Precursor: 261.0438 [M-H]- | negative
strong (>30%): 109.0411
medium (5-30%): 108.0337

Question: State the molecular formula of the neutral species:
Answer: C13H11ClN2O2
Question: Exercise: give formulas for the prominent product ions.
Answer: 109.0411 C5H5N2O-; 108.0337 C5H4N2O-
Question: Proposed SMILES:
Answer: O=C(Cc1cccc(Cl)c1)Nc1c[nH]ccc1=O
Question: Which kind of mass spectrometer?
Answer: Bruker timsTOF Pro 2
Question: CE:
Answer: 20/40/60 eV combined
Question: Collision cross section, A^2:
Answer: 219.0
